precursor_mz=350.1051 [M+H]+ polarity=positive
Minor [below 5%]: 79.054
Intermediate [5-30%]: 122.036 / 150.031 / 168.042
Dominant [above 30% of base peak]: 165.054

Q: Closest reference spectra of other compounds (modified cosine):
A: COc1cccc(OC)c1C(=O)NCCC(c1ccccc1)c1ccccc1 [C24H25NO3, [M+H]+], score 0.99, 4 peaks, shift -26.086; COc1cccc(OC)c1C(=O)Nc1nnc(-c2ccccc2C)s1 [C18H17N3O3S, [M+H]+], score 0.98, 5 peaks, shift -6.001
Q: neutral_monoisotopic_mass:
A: 349.0984
Q: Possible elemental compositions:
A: C20H16ClN3O (-1.0 ppm), C17H19NO5S (-1.6 ppm), C14H20FNO6S (-4.9 ppm); 43 CHNOPSFCl formulas within 5 ppm
Q: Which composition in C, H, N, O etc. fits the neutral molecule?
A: C17H19NO5S
Q: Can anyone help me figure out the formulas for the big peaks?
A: 165.054 C9H9O3+; 150.031 C8H6O3+; 122.036 C7H6O2+
Q: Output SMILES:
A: CCOC(=O)c1sc(NC(=O)c2c(OC)cccc2OC)cc1C
Q: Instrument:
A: Orbitrap ID-X
Q: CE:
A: NCE 60%
